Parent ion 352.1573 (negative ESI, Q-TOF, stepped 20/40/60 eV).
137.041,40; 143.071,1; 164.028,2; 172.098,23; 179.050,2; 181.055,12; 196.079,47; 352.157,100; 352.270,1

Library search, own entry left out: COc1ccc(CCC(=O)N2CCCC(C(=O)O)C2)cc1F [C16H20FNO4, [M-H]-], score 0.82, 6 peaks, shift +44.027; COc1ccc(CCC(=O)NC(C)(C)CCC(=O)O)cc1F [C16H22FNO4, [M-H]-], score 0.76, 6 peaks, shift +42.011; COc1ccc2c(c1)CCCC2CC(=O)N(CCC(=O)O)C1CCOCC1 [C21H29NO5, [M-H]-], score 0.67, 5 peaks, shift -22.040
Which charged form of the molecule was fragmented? [M-H]-
Which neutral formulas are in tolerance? C18H24FNO5 (+2.1 ppm), C12H25FN5O4P (+5.0 ppm), C9H23F4N7OS (+7.0 ppm), C11H24F5N5S (-7.6 ppm); 47 CHNOPSFCl formulas within 10 ppm
What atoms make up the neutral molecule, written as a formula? C18H24FNO5
Major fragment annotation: 196.079 C10H11FNO2-; 181.055 C9H8FNO2-; 172.098 C8H14NO3-; 137.041 C8H6FO-
Contained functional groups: carboxylic acid; amide; methoxy; benzene ring; aryl fluoride
Which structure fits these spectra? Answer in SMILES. COc1ccc(CCC(=O)NCC(C(=O)O)C2CCOCC2)cc1F
